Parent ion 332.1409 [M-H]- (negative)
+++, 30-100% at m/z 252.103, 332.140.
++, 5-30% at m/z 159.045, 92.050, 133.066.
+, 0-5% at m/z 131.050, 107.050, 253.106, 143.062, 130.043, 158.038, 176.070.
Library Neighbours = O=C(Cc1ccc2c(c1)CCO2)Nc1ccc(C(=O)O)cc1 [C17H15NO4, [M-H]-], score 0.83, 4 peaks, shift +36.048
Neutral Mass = 333.1477
Candidate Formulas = C14H24ClF4NO (-0.2 ppm), C20H19N3O2 (+1.3 ppm), C10H17F2N9O2 (+2.5 ppm), C17H23ClF3N (+3.2 ppm); 48 CHNOPSFCl formulas within 10 ppm
Formula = C20H19N3O2
Smiles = O=C(NCc1nccn1-c1ccccc1)C1CC1c1cccc(O)c1
Instrument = Bruker timsTOF Pro 2
Collision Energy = stepped 20/40/60 eV
Ccs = 181.4
